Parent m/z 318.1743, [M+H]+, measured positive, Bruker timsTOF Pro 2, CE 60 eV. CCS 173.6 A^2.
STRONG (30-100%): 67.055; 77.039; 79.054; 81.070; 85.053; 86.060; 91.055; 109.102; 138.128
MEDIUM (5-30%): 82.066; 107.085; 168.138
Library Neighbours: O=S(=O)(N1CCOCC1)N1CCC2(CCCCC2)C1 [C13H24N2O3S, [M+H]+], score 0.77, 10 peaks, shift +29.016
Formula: C15H27NO4S
Smiles: CC(C)S(=O)(=O)CC(=O)N1CCOC2(CCCCCC2)C1
